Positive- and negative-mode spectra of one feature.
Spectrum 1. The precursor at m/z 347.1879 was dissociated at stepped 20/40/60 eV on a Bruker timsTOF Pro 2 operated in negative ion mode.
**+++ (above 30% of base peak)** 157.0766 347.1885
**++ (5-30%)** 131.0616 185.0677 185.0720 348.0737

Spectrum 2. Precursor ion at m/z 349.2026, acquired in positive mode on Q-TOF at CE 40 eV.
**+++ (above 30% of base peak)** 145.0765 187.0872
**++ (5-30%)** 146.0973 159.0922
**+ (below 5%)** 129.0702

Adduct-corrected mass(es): 348.1952 from 347.1879 as [M-H]-, 348.1953 from 349.2026 as [M+H]+.
Question: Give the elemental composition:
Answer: C21H24N4O
Question: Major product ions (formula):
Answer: from the [M-H]- precursor, 185.0720 C11H9N2O-, 157.0766 C10H9N2-, 131.0616 C8H7N2-
Question: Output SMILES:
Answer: Cc1cccc2[nH]c(CCC(=O)N3CC(N)C(c4ccccc4)C3)nc12
Question: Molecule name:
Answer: 1-[(3S,4R)-3-amino-4-phenylpyrrolidin-1-yl]-3-(4-methyl-1H-1,3-benzodiazol-2-yl)propan-1-one
